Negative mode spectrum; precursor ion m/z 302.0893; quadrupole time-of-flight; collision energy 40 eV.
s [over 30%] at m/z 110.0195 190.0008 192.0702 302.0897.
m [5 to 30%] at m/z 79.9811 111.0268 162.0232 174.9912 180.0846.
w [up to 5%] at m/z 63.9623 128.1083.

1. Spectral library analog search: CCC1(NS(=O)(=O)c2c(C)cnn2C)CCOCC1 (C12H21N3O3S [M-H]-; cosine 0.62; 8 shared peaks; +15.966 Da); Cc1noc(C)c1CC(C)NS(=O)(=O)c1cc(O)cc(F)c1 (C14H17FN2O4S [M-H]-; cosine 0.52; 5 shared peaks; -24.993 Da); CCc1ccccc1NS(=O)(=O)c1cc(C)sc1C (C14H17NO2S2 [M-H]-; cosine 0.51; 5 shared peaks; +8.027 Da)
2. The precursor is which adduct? [M-H]-
3. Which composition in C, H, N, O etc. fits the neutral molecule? C13H21NO3S2
4. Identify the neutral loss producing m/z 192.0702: C6H6S
5. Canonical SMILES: CCC1(NS(=O)(=O)c2cc(C)sc2C)CCOCC1
